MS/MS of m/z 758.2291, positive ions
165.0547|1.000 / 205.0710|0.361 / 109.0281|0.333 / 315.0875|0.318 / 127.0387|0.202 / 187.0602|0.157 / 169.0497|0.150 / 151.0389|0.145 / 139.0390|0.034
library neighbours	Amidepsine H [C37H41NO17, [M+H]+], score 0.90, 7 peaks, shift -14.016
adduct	[M+H]+
neutral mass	757.2218
formula	C36H39NO17
precursor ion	C36H40NO17+
fragments	205.0710 C8H13O6+; 165.0547 C9H9O3+; 109.0281 C6H5O2+
smiles	Cc1cc(OC(=O)c2c(C)cc(OC(=O)c3c(C)cc(OC)cc3O)cc2OC2OC(CO)C(O)C(O)C2OC(C)=O)cc(O)c1C(=O)NC(C)C(=O)O
name	Amidepsine I
instrument	Orbitrap ID-X
collision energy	NCE 20
